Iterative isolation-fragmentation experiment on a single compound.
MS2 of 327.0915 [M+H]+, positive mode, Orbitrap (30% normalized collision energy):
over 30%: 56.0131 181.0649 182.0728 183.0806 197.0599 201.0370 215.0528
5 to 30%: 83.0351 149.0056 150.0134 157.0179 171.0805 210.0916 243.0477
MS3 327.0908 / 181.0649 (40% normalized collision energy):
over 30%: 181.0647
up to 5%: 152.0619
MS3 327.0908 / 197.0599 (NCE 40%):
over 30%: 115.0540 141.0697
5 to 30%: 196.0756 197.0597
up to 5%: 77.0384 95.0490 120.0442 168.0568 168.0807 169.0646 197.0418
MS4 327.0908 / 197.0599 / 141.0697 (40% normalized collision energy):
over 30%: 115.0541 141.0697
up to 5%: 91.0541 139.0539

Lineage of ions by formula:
C16H15N4O2S+, minus C3H6N4OS gives C13H9O+
C16H15N4O2S+, minus C3H6N4S gives C13H9O2+, minus C2O2 gives C11H9+
So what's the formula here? C16H14N4O2S. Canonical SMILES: Cn1nnnc1SCC(=O)c1ccc(Oc2ccccc2)cc1.
